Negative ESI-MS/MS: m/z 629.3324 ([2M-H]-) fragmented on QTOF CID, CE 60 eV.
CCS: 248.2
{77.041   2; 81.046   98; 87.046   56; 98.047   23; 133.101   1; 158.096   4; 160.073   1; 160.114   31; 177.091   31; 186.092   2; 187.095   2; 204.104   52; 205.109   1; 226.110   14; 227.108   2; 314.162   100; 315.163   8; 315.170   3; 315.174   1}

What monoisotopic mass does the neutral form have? 315.1695. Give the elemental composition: C16H21N5O2. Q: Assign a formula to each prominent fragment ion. 314.162 C16H20N5O2-; 204.104 C12H14NO2-; 87.046 C4H7O2-. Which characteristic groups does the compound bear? carboxylic acid; secondary amine; benzene ring. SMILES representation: CC(C)(C(=O)O)C(NCc1nnnn1C1CC1)c1ccccc1.
